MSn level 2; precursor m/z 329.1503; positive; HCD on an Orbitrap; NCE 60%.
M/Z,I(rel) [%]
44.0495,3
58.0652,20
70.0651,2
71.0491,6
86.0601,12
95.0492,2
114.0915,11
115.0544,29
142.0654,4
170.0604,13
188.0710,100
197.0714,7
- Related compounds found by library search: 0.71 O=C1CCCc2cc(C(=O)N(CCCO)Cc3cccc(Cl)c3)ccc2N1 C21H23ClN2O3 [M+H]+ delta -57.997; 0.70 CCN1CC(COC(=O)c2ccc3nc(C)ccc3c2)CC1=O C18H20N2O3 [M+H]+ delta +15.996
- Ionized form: [M+H]+
- What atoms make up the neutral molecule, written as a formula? C18H20N2O4
- Molecular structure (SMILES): O=C(c1cc(Oc2ccccc2)ccn1)N1CCOCC1CCO
